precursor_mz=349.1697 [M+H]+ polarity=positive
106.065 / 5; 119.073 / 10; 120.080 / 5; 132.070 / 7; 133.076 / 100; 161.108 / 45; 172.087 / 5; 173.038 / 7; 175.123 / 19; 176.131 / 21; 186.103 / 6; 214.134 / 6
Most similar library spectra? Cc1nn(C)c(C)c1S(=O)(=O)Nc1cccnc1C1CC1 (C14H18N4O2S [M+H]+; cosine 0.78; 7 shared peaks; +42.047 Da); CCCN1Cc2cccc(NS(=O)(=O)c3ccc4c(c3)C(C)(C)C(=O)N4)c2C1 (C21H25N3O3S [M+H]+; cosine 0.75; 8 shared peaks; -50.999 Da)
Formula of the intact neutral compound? C17H24N4O2S
Determine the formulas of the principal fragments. 176.131 C11H16N2+; 161.108 C10H13N2+; 133.076 C8H9N2+
Assign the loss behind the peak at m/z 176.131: C6H9N2O2S
SMILES: CC(C)N1Cc2cccc(NS(=O)(=O)c3cn(C(C)C)cn3)c2C1
Give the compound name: 1-(propan-2-yl)-N-[2-(propan-2-yl)-2,3-dihydro-1H-isoindol-4-yl]-1H-imidazole-4-sulfonamide
Instrument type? Bruker timsTOF Pro 2
Energy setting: 40 eV
CCS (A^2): 184.2
